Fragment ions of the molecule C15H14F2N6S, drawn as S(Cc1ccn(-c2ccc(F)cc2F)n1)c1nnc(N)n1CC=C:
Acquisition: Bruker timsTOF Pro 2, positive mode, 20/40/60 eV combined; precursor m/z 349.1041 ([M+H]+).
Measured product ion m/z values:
mz: 193.058, 349.105, 153.039, 166.047, 140.031, 146.041, 113.020, 164.034, 173.051, 126.033, 152.031, 120.025
RelativeIntensity: 100, 24, 19, 13, 11, 5, 4, 4, 4, 3, 3, 2
annotation: C10H7F2N2+, C15H15F2N6S+, -, -, -, C9H5FN+, C6H3F2+, -, C10H6FN2+, -, -, -
Collision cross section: 176.0
